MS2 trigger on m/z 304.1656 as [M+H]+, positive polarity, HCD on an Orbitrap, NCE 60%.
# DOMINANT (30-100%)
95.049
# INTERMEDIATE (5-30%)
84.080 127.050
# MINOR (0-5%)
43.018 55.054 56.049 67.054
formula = C16H21N3O3
smiles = COc1cnc(OC2CCN(Cc3ccc(C)o3)CC2)nc1
